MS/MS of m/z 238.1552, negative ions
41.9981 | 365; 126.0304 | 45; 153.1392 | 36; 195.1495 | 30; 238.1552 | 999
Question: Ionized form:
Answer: [M-H]-
Question: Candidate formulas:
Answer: C7H22ClN7 (-0.2 ppm), C12H21N3O2 (-3.8 ppm)
Question: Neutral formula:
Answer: C12H21N3O2
Question: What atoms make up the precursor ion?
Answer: C12H20N3O2-
Question: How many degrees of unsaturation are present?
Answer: 4
Question: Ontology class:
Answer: Diazines / Pyrimidines and pyrimidine derivatives
Question: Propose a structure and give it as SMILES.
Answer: CCCCCCCCNc1cc(=O)[nH]c(=O)[nH]1
Question: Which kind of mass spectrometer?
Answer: Orbitrap ID-X
Question: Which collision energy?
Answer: merged NCE 20/30/60
